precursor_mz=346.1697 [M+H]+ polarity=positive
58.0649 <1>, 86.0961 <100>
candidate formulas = C17H29ClNO2P (-0.1 ppm), C17H23N5OS (+0.3 ppm), C18H29Cl2NO (-0.6 ppm), C15H28N3O2PS (-4.5 ppm); 25 CHNOPSFCl formulas within 5 ppm
formula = C17H23N5OS
fragments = 86.0961 C5H12N+
rdbe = 9
groups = tertiary amine; benzene ring
smiles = CCC(Oc1ccccc1)c1nn2c(CN(CC)CC)nnc2s1
name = N-ethyl-N-{[6-(1-phenoxypropyl)[1,2,4]triazolo[3,4-b][1,3,4]thiadiazol-3-yl]methyl}ethanamine
instrument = Orbitrap ID-X
collision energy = NCE 30
